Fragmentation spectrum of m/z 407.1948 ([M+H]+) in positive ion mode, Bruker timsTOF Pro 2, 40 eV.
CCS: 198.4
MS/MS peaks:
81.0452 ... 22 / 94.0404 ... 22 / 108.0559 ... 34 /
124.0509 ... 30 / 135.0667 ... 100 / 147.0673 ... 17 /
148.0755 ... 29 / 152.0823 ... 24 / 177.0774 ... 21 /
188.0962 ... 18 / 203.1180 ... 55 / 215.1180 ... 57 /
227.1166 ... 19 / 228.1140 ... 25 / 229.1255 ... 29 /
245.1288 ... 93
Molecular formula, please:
C20H22N8O2
In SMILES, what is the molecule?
c1(OC)cccc(-n2nc(C)c(C3COCCN3c3nccn4nnnc34)c2C)c1
